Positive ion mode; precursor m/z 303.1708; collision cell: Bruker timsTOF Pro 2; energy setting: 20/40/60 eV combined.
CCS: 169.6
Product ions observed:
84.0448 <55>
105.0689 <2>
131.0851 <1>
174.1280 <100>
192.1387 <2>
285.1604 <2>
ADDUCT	[M+H]+
FORMULA	C17H22N2O3
SMILES	O=C1CCC(C(=O)N2CCC(c3ccccc3CO)CC2)N1
